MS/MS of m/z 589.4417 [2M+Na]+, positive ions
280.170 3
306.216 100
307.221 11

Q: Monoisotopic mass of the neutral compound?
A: 283.2260
Q: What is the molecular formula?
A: C15H29N3O2
Q: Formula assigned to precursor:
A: C30H58N6NaO4+
Q: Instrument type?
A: Bruker timsTOF Pro 2
Q: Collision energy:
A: stepped 20/40/60 eV
Q: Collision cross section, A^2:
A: 243.6
